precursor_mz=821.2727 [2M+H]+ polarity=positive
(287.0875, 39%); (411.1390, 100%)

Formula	C19H23FN2O5S
Precursor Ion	C38H47F2N4O10S2+
Smiles	COc1ccc(OCCNc2ccc(F)c(S(=O)(=O)N3CCOCC3)c2)cc1
Name	4-fluoro-N-[2-(4-methoxyphenoxy)ethyl]-3-(morpholine-4-sulfonyl)aniline
Instrument	Bruker timsTOF Pro 2
Collision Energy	40 eV
